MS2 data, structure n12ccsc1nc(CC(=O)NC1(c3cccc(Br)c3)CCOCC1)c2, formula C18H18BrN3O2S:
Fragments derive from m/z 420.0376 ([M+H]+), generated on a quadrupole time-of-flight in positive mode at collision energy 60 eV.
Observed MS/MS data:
115.054 [5%]
116.062 [5%]
129.072 [7%]
130.078 [24%]
137.018 [100%]
165.012 [9%]
168.966 [6%]
CCS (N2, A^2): 188.2
